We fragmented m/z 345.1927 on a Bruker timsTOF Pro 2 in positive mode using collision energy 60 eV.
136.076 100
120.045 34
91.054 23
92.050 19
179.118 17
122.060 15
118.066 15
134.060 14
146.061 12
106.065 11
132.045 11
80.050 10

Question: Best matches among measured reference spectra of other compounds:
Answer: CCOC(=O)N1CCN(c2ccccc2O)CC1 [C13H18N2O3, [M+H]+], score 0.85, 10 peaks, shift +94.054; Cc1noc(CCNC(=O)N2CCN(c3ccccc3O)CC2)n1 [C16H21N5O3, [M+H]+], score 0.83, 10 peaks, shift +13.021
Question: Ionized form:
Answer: [M+H]+
Question: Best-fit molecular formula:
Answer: C18H24N4O3
Question: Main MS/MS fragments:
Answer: 179.118 C10H15N2O+, 146.061 C9H8NO+, 136.076 C8H10NO+, 134.060 C8H8NO+, 122.060 C7H8NO+, 120.045 C7H6NO+, 118.066 C8H8N+, 92.050 C6H6N+
Question: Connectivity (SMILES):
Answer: CC(C)c1noc(CCC(=O)N2CCN(c3ccccc3O)CC2)n1
Question: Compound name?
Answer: 1-[4-(2-hydroxyphenyl)piperazin-1-yl]-3-[3-(propan-2-yl)-1,2,4-oxadiazol-5-yl]propan-1-one
